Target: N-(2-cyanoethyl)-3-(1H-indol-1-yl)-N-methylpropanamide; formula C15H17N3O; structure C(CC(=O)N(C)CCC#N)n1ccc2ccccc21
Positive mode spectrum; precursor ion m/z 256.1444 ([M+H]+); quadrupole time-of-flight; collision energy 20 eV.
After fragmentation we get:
data = [(130.066, 100, "C9H8N+"), (172.076, 33, "C11H10NO+"), (256.145, 31, "C15H18N3O+"), (139.087, 14, "C7H11N2O+"), (85.076, 4, "C4H9N2+"), (111.056, 2, "C5H7N2O+")]
Ion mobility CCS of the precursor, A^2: 152.6
